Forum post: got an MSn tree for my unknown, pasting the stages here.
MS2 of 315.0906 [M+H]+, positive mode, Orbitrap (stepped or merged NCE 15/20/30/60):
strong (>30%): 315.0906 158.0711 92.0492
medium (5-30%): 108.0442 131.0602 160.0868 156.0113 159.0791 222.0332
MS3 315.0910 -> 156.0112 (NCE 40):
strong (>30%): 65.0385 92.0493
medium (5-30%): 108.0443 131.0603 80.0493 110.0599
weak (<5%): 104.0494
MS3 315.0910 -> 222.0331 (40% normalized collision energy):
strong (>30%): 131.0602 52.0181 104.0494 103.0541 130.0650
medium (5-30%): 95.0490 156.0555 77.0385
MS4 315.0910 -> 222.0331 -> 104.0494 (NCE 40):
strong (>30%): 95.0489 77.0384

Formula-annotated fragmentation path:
C15H15N4O2S+ -(C9H9N3)-> C6H6NO2S+
C15H15N4O2S+ -(C6H7N)-> C9H8N3O2S+
Formula	C15H14N4O2S
Smiles	Nc1ccc(S(=O)(=O)Nc2ccnn2-c2ccccc2)cc1
Name	sulfaphenazole
